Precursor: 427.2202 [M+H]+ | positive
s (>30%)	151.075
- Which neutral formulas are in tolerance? C20H26N8O3 (+0.3 ppm), C17H35FN4O3S2 (-1.3 ppm), C13H32ClN10O2P (-1.6 ppm), C18H33F6O2P (+1.6 ppm); 53 CHNOPSFCl formulas within 5 ppm
- Formula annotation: C20H26N8O3
- What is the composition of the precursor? C20H27N8O3+
- Unsaturation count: 12
- Molecular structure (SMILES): c1cc(OC)c(OC)cc1CNC(=O)N1CCN(c2ncnc3c2nnn3CC)CC1
- Instrument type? Orbitrap ID-X
- Which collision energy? NCE 20%
